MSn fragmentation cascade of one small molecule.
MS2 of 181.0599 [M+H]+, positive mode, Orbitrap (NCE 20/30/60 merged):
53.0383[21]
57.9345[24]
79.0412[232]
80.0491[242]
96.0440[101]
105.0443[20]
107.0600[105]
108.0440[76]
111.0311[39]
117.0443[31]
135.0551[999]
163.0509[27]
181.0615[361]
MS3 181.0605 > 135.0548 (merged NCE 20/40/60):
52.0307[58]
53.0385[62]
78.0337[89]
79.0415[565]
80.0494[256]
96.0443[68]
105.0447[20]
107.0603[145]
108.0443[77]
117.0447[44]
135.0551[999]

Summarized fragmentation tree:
C8H9N2O3+ -(CH2O2)-> C7H7N2O+
{"formula": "C8H8N2O3", "smiles": "O=C(O)CNC(=O)c1cccnc1", "name": "Nicotinuric acid"}
